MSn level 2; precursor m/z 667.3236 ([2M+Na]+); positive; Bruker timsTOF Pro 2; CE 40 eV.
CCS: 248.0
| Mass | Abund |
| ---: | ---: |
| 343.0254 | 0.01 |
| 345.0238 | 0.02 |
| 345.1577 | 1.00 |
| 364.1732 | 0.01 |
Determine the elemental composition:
C20H22N2O2
